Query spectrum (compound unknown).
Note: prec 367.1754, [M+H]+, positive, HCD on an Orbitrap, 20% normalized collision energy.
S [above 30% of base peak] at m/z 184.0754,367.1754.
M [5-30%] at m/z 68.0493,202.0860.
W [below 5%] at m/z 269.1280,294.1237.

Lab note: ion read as [M+H]+, so M = 367.1754 - 1.0073 = 366.1681 Da.
Of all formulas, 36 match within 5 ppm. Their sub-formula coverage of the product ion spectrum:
C14H23N8O2P -0.1 ppm, 100%
C15H23ClN8O -0.6 ppm, 100%
C20H22N4O3 -2.9 ppm, 100%
Equal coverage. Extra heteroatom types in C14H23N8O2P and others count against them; C20H22N4O3 stands (-2.9 ppm, RDBE 12).
Candidate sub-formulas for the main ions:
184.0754 C12H10NO+, loss of C8H13N3O2
68.0493 C4H6N+, loss of C16H17N3O3
Pretty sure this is (3R,5R)-1-(2,7-dimethylquinoline-3-carbonyl)-5-(5-ethyl-1,3,4-oxadiazol-2-yl)pyrrolidin-3-ol, C20H22N4O3, SMILES CCc1nnc(C2CC(O)CN2C(=O)c2cc3ccc(C)cc3nc2C)o1.
